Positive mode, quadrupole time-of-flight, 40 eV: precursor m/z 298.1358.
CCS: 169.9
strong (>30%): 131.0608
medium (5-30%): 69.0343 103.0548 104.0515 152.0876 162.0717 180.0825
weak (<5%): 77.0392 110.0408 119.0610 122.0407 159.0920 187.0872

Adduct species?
[M+H]+
Candidate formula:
C17H16FN3O
Propose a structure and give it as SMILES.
CC(Cn1ncc2ccccc21)C(=O)Nc1ccccc1F
